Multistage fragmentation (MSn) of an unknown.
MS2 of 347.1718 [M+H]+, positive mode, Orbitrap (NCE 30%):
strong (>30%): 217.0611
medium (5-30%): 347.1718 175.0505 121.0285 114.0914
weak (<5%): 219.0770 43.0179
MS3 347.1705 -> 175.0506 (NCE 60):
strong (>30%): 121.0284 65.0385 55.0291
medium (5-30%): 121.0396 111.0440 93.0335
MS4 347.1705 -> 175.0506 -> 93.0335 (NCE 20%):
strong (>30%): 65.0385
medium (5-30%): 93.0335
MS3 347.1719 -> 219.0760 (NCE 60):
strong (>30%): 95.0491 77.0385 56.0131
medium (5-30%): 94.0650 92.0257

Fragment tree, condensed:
C17H23N4O4+ -(C8H16N2O2)-> C9H7N2O2+ -(C3H2N2O)-> C6H5O+
C17H23N4O4+ -(C6H12N2O)-> C11H11N2O3+
Elemental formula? C17H22N4O4
What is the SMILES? Cc1nc(COc2ccccc2C(=O)NCC2CN(C)CCO2)no1
